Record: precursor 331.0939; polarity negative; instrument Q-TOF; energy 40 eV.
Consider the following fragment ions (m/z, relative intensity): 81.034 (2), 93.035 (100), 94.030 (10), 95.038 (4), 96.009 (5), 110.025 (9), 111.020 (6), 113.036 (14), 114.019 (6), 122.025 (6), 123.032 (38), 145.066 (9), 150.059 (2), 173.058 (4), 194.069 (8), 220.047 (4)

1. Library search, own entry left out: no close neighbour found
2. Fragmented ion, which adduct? [M-H]-
3. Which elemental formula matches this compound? C16H16N2O6
4. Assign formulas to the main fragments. 145.066 C10H9O-; 123.032 C6H5NO2-; 114.019 C4H4NO3-; 113.036 C4H5N2O2-; 111.020 C4H3N2O2-; 110.025 C5H4NO2-; 94.030 C5H4NO-; 93.035 C6H5O-
5. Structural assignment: NC(=O)CC(NC(=O)c1ccc(COc2ccccc2)o1)C(=O)O
